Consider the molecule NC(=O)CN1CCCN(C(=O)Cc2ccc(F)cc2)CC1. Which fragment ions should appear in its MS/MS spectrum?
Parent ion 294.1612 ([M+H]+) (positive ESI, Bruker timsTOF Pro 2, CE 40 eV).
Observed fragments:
30-100%	109.0452 [C7H6F+]; 113.1076 [C6H13N2+]; 206.0978 [C12H13FNO+]
5-30%	70.0651 [C4H8N+]; 84.0816 [C5H10N+]; 135.0606; 158.1294 [C7H16N3O+]; 194.0978 [C11H13FNO+]
CCS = 164.4
